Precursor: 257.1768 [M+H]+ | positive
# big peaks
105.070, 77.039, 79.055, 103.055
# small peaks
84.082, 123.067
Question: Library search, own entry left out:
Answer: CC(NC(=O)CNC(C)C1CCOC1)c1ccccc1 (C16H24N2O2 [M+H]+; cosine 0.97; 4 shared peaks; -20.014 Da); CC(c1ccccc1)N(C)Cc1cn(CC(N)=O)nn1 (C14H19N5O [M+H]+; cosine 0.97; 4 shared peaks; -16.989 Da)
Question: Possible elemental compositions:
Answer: C12H21FN4O (-1.6 ppm), C15H20N4 (+2.8 ppm), C14H25ClN2 (-4.3 ppm), C9H22F2N4O2 (-6.1 ppm), C14H24O4 (+8.1 ppm)
Question: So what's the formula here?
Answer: C15H20N4
Question: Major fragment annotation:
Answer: 105.070 C8H9+, 103.055 C8H7+, 79.055 C6H7+, 77.039 C6H5+
Question: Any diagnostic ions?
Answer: 84.082 = tetrahydropyridinium (piperidine type); 77.039 = phenyl
Question: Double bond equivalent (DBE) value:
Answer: 8
Question: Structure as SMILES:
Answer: Cc1ccccc1CN1CCCCC1c1nc[nH]n1
Question: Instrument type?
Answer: Bruker timsTOF Pro 2
Question: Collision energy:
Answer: 60 eV
Question: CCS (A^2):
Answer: 159.2
